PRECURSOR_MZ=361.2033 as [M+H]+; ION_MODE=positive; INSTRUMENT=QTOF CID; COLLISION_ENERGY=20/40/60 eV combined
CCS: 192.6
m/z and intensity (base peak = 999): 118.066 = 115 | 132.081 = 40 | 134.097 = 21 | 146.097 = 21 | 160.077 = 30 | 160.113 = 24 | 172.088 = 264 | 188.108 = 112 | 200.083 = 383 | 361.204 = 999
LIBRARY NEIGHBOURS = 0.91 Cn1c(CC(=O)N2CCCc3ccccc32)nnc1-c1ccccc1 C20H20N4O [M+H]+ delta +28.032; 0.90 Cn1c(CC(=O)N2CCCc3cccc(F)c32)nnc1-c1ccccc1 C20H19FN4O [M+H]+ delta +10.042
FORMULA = C22H24N4O
SMILES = CCc1cccc2c1N(C(=O)Cc1nnc(-c3ccccc3)n1C)CCC2
